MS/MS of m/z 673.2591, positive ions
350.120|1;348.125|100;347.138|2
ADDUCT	[2M+Na]+
NEUTRAL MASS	325.1348
FORMULA	C16H23NO4S
INSTRUMENT	Bruker timsTOF Pro 2
COLLISION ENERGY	20/40/60 eV combined
CCS	247.0
